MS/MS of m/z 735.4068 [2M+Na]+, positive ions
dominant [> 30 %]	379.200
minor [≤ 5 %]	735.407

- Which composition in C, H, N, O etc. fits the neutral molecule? C21H28N2O3
- Instrument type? Bruker timsTOF Pro 2
- Collision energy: 20 eV
- Collision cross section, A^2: 264.8
